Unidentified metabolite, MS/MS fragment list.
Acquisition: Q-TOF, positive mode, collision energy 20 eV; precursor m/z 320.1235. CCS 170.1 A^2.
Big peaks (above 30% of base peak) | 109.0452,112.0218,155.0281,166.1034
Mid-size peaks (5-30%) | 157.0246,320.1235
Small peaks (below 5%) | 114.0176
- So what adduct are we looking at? [M+H]+
- Identify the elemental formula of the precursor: C16H19FN3OS+
- Label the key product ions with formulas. 166.1034 C10H13FN+, 155.0281 C6H7N2OS+, 112.0218 C5H6NS+, 109.0452 C7H6F+
- Anything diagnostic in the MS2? 109.0452 = fluorobenzyl
- Suggest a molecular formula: C16H18FN3OS
- What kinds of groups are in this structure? urea; benzene ring; thiazole; aryl fluoride
- Give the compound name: 1-cyclopropyl-1-[(2-fluorophenyl)methyl]-3-[(2-methyl-1,3-thiazol-4-yl)methyl]urea
- Which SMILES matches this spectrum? C(NC(=O)N(Cc1ccccc1F)C1CC1)c1csc(C)n1
